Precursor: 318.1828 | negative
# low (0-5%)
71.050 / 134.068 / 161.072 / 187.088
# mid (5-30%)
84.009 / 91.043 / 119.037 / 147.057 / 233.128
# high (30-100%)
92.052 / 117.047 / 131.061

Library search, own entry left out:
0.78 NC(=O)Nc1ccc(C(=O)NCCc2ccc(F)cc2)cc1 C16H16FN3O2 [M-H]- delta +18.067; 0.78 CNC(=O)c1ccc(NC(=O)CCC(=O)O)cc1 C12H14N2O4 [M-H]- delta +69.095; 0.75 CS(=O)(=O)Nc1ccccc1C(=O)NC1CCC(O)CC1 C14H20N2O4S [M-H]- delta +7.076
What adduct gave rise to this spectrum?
[M-H]-
Formulas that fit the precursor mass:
C17H25N3O3 (+1.5 ppm), C15H27F2N3S (+2.2 ppm), C12H26ClN7O (+4.2 ppm), C16H30ClNO3 (-4.2 ppm); 17 CHNOPSFCl formulas within 10 ppm
State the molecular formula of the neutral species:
C17H25N3O3
Precursor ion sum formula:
C17H24N3O3-
Functional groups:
amide, urea, benzene ring, morpholine
Structure, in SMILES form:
CC(C)NC(=O)Nc1ccc(C(=O)N2CCOCC2(C)C)cc1
Instrument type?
Bruker timsTOF Pro 2
Energy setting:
60 eV
Collision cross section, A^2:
189.7
